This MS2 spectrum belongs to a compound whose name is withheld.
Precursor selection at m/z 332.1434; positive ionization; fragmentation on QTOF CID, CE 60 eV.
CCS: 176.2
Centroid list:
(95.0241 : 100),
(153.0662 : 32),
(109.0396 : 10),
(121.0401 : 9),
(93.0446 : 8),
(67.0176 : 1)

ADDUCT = [M+H]+
FORMULA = C17H21N3O2S
SMILES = COCCn1ccc(C(=O)N2CC(C)(C)Sc3ccccc32)n1
NAME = 4-[1-(2-methoxyethyl)-1H-pyrazole-3-carbonyl]-2,2-dimethyl-3,4-dihydro-2H-1,4-benzothiazine
